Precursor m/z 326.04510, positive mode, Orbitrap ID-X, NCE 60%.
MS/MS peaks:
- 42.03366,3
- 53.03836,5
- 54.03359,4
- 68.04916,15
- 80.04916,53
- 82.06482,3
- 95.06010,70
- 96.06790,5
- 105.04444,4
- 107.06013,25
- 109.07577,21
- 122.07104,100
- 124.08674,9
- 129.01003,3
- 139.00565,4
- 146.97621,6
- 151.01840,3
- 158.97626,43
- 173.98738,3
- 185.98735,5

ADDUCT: [M+H]+
FORMULA: C14H13Cl2N3O2
SMILES: c12cn[nH]c1CCN(C(=O)C(O)c1cc(Cl)cc(Cl)c1)C2
